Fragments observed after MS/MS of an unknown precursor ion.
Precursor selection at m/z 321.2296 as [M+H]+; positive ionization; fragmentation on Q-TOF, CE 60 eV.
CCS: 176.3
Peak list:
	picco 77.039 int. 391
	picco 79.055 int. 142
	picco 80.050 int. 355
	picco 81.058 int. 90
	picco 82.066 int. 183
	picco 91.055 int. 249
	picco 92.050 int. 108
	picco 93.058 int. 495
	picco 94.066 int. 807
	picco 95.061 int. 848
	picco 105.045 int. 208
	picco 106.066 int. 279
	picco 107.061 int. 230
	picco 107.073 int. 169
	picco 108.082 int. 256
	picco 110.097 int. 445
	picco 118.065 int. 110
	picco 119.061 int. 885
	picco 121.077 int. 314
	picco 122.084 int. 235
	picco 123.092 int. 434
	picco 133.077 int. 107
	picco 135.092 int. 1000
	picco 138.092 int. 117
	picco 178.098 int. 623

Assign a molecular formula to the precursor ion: C17H29N4O2+
Which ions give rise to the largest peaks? 178.098 C9H12N3O+; 135.092 C8H11N2+; 123.092 C7H11N2+; 119.061 C7H7N2+; 110.097 C7H12N+; 95.061 C5H7N2+; 94.066 C6H8N+; 93.058 C6H7N+
Deduce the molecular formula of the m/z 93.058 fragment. C6H7N+
Interpret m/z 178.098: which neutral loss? C8H17NO
Deduce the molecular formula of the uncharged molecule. C17H28N4O2
Q: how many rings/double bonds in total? 6
Give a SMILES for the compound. COCC1CCCCN(C(=O)NCc2c(C3CC3)cnn2C)C1
